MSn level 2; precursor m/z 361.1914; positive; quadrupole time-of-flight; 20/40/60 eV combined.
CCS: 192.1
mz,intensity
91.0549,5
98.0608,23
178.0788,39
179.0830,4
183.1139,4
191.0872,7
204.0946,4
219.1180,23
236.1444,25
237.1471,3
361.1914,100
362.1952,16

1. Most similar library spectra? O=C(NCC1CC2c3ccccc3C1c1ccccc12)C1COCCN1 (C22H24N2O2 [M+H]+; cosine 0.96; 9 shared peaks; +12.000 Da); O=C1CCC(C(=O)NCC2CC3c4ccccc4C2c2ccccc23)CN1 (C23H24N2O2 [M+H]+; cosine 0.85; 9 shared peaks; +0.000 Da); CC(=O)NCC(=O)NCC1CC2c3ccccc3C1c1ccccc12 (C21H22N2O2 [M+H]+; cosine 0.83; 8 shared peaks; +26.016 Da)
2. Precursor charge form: [M+H]+
3. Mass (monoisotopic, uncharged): 360.1838
4. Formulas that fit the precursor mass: C17H29ClF4O (-0.5 ppm), C23H24N2O2 (+1.0 ppm), C20H28ClF3 (+2.7 ppm), C13H31ClFN4O2P (-4.4 ppm), C19H30ClFO3 (-7.3 ppm); 58 CHNOPSFCl formulas within 10 ppm
5. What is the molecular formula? C23H24N2O2
6. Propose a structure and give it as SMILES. O=C1CCCC(C(=O)NCC2CC3c4ccccc4C2c2ccccc23)N1
